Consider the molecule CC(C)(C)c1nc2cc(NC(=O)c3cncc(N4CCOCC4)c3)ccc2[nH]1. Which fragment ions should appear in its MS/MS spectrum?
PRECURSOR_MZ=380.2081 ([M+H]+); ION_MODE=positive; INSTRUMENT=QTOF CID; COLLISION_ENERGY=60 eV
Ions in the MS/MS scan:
strong (>30%): 364.1783 350.1619
medium (5-30%): 320.1507 200.0821 191.0821 174.1034 163.0873
weak (<5%): 306.1357 189.1267 119.0616
Collision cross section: 211.8
